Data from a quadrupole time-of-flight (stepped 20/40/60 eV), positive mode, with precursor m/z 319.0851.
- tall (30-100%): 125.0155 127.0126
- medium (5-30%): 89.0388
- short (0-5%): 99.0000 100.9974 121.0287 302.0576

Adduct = [M+H]+
Formula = C16H15ClN2O3
Smiles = NC(=O)c1ccccc1OCC(=O)NCc1cccc(Cl)c1
